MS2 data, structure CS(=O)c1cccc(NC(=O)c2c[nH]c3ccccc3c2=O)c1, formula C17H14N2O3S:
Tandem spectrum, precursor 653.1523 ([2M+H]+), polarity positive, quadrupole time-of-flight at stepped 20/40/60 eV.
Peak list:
156.048:199 172.040:999 653.153:25
